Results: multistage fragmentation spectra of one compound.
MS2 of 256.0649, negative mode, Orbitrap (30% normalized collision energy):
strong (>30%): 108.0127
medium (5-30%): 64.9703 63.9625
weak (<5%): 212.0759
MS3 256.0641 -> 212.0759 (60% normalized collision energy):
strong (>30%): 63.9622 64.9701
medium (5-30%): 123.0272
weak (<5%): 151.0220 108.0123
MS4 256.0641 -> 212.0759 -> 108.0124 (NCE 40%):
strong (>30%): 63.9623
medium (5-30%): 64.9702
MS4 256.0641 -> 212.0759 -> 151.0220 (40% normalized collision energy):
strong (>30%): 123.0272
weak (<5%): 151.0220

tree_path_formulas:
C11H14NO4S- -(CO2)-> C10H14NO2S- -(C8H8)-> C2H6NO2S-
C11H14NO4S- -(CO2)-> C10H14NO2S- -(C2H7NO)-> C8H7OS-
ADDUCT: [M-H]-
FORMULA: C11H15NO4S
SMILES: Cc1cc(C(=O)O)cc(S(=O)(=O)N(C)C)c1C
